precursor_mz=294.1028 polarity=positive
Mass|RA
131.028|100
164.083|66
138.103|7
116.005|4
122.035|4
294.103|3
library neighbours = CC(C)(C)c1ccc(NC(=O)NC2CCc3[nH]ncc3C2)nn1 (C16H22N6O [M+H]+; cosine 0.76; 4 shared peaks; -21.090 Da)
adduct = [M+H]+
candidate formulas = C12H12F5N3 (+1.3 ppm), C13H21Cl2NO2 (+2.0 ppm), C12H15N5O2S (+3.0 ppm); 34 CHNOPSFCl formulas within 10 ppm
formula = C12H15N5O2S
fragments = 164.083 C8H10N3O+; 138.103 C7H12N3+; 131.028 C4H7N2OS+
smiles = COc1cnc(NC(=O)Nc2cc(C3CC3C)n[nH]2)s1
instrument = Bruker timsTOF Pro 2
collision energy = 20 eV
ccs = 168.7
